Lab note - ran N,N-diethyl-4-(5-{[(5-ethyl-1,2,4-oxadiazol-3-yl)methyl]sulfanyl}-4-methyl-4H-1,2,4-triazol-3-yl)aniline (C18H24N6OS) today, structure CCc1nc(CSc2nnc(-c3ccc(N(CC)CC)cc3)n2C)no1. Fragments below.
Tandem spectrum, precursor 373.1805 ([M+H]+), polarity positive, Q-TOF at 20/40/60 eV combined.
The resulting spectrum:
131.061 (3), 159.092 (17), 174.112 (5), 175.123 (3), 188.120 (2), 189.139 (19), 217.055 (6), 218.063 (10), 219.070 (13), 233.086 (3, C11H13N4S+), 247.102 (60, C12H15N4S+), 261.117 (15, C13H17N4S+), 262.125 (24), 263.132 (11, C13H19N4S+), 373.182 (100, C18H25N6OS+)
